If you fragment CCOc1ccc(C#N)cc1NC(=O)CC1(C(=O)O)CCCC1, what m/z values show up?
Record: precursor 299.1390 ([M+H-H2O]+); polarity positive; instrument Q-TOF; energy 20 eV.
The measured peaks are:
{67.0544, 6}, {81.0699, 100}, {93.0702, 4},
{109.0652, 71}, {161.0352, 7}, {163.0868, 100},
{205.1018, 5}, {229.1247, 5}, {243.1127, 10},
{271.1089, 17}, {271.1441, 78}, {299.1378, 62}
CCS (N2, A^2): 178.6
